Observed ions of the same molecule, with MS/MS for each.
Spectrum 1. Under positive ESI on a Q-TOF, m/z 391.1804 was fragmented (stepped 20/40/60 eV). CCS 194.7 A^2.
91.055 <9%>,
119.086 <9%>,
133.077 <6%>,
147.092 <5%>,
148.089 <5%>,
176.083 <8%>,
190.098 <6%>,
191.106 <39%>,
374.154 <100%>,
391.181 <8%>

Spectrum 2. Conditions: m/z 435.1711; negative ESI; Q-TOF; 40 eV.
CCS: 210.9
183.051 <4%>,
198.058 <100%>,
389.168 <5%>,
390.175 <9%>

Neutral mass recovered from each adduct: 390.1731 from 391.1804 as [M+H]+; 390.1729 from 435.1711 as [M+HCOO]-.
{"formula": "C19H26N4O3S", "fragments": "from the [M+H]+ precursor, 374.154 C19H24N3O3S+, 190.098 C10H12N3O+, 176.083 C9H10N3O+, 119.086 C9H11+, 91.055 C7H7+", "smiles": "CC(C)c1cccc(S(=O)(=O)N2CCCC(c3nn(C)cc3C(N)=O)C2)c1"}
